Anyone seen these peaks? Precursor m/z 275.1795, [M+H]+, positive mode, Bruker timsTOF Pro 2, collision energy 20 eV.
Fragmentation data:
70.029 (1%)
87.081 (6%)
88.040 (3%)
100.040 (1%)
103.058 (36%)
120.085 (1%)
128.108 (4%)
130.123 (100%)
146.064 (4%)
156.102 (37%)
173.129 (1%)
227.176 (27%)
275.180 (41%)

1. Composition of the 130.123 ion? C7H16NO+
2. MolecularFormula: C13H26N2O2S
3. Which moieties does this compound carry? urea, thioether, morpholine
4. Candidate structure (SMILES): CCC(CSC)NC(=O)N1CCOC(C)(CC)C1
